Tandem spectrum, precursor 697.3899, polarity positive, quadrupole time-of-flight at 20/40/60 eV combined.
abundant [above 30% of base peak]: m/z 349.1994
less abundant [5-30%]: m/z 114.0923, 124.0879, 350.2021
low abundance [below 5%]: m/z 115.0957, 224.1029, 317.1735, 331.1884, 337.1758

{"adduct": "[2M+H]+", "neutral_mass": "348.1910", "precursor_ion": "C32H49N12O6+", "fragments": "349.1994 C16H25N6O3+; 124.0879 C6H10N3+; 114.0923 C6H12NO+", "formula": "C16H24N6O3", "rdbe": "8", "groups": "amide; methoxy; tertiary amine; pyrrolidine", "smiles": "CCn1nc(C)c(CNC(=O)c2coc(CN3CCC(OC)C3)n2)n1"}
